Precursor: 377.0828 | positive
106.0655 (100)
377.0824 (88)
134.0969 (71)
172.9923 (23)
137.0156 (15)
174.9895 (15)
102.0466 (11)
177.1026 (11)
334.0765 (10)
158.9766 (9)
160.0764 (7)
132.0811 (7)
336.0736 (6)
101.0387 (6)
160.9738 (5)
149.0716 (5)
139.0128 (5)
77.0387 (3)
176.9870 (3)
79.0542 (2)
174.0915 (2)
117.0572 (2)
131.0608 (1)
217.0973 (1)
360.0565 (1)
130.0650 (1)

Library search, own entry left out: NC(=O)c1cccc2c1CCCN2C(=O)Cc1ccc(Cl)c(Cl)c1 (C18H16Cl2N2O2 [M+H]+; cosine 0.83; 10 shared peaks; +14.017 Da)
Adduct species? [M+H]+
Which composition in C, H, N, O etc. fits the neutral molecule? C19H18Cl2N2O2
Name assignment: 1-[3-(2,3-dichlorophenyl)propanoyl]-1,2,3,4-tetrahydroquinoline-5-carboxamide
Can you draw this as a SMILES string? NC(=O)c1cccc2c1CCCN2C(=O)CCc1cccc(Cl)c1Cl
Which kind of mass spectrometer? Bruker timsTOF Pro 2
Collision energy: 20/40/60 eV combined
CCS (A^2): 181.5
